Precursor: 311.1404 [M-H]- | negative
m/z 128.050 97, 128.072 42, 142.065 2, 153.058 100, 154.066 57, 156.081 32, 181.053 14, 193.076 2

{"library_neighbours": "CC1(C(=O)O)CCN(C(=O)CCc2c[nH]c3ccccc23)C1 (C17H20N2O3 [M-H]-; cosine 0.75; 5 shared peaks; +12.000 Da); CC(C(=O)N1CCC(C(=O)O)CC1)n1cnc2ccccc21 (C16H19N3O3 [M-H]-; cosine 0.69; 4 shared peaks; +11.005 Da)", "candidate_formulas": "C18H20N2O3 (+0.9 ppm), C12H22F2N2O5 (-6.4 ppm), C18H20F4 (-7.8 ppm); 37 CHNOPSFCl formulas within 10 ppm", "formula": "C18H20N2O3", "fragments": "154.066 C11H8N-; 128.072 C6H10NO2-; 128.050 C9H6N-", "groups": "carboxylic acid; amide; benzene ring; pyridine; pyrrolidine", "smiles": "c1ccc2nccc(CCC(=O)N3CC(C)C(C(=O)O)C3)c2c1", "instrument": "Bruker timsTOF Pro 2", "collision_energy": "60 eV", "ccs": "178.7"}
